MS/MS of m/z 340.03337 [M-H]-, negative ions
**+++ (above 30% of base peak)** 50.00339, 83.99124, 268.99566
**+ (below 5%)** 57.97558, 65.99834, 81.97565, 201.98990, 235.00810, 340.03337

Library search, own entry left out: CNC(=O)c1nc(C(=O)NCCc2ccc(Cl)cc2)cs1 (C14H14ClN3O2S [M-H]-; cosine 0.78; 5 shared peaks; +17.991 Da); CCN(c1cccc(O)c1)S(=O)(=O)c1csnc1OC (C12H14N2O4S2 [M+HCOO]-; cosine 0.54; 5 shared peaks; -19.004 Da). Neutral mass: 341.0401. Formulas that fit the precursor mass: C7H12F5N5OS2 (+0.9 ppm), C8H12ClF4N3O5 (+1.4 ppm), C14H13ClFN3O2S (+1.6 ppm), C12H12FN5O2S2 (-2.9 ppm); 55 CHNOPSFCl formulas within 5 ppm. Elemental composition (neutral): C14H13ClFN3O2S. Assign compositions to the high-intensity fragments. 268.99566 C11H7ClFN2OS-; 83.99124 C3H2NS-; 81.97565 C3NS-. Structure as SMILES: CCNC(=O)c1nc(C(=O)NCc2ccc(F)c(Cl)c2)cs1. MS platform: Orbitrap ID-X, MSn scans merged into one pseudo-MS2. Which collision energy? merged NCE 15/20/40/60.
